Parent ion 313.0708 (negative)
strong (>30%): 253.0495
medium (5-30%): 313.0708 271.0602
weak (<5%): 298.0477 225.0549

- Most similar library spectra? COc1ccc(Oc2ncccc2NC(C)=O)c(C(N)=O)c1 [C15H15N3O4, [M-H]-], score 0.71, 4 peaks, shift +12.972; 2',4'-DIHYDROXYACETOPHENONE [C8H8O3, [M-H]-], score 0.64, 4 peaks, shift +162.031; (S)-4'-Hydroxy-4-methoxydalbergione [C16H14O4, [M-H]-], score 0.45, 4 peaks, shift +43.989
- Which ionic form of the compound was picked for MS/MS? [M-H]-
- Neutral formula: C17H14O6
- Assign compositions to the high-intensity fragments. 298.0477 C16H10O6-; 271.0602 C15H11O5-; 253.0495 C15H9O4-
- Losses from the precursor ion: CH3 (a methyl radical) to 298.0477; C2H2O (ketene) to 271.0602; C2H4O2 (acetic acid) to 253.0495
- Annotation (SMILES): CC(=O)OC1C(=O)c2c(O)cc(O)cc2OC1c1ccccc1
- MS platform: Orbitrap ID-X
- Energy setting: NCE 30
